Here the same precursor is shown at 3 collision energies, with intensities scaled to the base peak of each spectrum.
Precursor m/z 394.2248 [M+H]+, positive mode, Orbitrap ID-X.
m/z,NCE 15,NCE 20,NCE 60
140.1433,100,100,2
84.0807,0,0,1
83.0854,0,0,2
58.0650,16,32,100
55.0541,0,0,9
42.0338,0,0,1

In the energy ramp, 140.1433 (C9H18N+) starts as the base peak and 58.0650 (C3H8N+) ends as it.
Question: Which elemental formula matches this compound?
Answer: C22H27N5O2
Question: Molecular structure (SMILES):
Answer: c1(-c2ccc(-c3cn[nH]c3)cc2O)ccc(OC2CC(C)(C)NC(C)(C)C2)nn1
Question: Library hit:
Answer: Branaplam
